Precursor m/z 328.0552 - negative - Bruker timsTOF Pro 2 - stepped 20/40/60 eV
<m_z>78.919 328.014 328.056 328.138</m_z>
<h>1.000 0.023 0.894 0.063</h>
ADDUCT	[M-H]-
NEUTRAL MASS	329.0627
FORMULA	C14H20BrNO3
PRECURSOR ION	C14H19BrNO3-
DIAGNOSTIC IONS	78.919 = bromide
SMILES	COCCC1(CNC(=O)c2coc(Br)c2)CCCC1
NAME	5-bromo-N-{[1-(2-methoxyethyl)cyclopentyl]methyl}furan-3-carboxamide
